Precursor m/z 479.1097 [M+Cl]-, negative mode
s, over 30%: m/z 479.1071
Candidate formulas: C24H25FO5S (-0.8 ppm), C15H24F4N6OS2 (+3.1 ppm), C16H25Cl2F3N6O (-3.6 ppm), C17H23ClF2N8S (-4.5 ppm); 136 CHNOPSFCl formulas within 5 ppm. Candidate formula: C24H25FO5S. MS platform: Orbitrap ID-X. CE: stepped or merged NCE 15/20/60.
